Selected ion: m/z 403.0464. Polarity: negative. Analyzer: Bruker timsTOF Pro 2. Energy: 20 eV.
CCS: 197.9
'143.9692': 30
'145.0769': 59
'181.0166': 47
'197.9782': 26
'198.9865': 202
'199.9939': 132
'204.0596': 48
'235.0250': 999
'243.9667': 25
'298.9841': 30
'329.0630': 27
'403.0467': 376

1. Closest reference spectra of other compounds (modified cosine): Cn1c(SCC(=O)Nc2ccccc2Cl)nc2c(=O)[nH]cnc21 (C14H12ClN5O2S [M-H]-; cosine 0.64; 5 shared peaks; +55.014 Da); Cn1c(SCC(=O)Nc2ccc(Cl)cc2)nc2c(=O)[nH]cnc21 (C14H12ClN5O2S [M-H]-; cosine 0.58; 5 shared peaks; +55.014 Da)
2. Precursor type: [M-H]-
3. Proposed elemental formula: C18H17ClN4OS2
4. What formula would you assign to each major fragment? 204.0596 C10H10N3S-, 199.9939 C8H7ClNOS-
5. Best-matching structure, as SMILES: O=C(CSc1nnc(NCCc2ccccc2)s1)Nc1ccccc1Cl
